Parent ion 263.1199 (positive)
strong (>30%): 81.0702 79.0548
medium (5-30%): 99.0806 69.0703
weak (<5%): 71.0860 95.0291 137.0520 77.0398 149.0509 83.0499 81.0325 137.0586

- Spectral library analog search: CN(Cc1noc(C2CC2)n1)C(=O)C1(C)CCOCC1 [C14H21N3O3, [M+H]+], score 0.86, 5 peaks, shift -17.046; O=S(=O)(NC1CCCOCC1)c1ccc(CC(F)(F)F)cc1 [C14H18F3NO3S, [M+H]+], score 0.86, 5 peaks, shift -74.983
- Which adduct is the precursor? [M+H]+
- Candidate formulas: C6H17ClF2N6O (+2.2 ppm), C14H15FN2O2 (+3.3 ppm), C17H14N2O (+7.7 ppm); 17 CHNOPSFCl formulas within 10 ppm
- Which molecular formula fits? C14H15FN2O2
- What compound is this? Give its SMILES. n1c(-c2cccc(F)c2)noc1C1(C)CCOCC1
- Instrument: Bruker timsTOF Pro 2
- Which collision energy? 40 eV
- CCS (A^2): 156.4
